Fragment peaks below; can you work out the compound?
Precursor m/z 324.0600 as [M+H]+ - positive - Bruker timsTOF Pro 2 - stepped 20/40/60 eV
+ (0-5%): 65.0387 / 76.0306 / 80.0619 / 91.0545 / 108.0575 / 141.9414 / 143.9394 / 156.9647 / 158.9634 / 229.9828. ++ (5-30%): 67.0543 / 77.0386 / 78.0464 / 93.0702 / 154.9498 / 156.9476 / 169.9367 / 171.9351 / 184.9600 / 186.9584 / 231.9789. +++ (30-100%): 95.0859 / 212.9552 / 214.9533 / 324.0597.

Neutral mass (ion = [M+H]+): 324.0600 - 1.0073 = 323.0527 Da.
The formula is C15H18BrNO2 (+2.0 ppm, RDBE 7).
Top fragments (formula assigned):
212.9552 C8H6BrO2+, loss of C7H13N
169.9367 C6H3BrO+, loss of C9H16NO
95.0859 C7H11+, loss of C8H8BrNO2
78.0464 C6H6+, loss of C9H13BrNO2
67.0543 C5H7+, loss of C10H12BrNO2
Structure: COc1ccc(Br)c(C(=O)NC(C2CC2)C2CC2)c1 (C15H18BrNO2).
